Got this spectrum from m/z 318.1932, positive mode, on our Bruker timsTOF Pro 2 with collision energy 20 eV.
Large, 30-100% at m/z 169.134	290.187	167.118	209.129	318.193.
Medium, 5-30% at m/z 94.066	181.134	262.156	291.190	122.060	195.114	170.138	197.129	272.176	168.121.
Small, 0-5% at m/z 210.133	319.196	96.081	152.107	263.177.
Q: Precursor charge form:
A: [M+H]+
Q: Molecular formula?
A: C16H23N5O2
Q: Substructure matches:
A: amide; lactam; piperidine
Q: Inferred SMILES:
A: CN1CCC2(CCN(C(=O)Cn3cc(C4CC4)nn3)CC2)C1=O
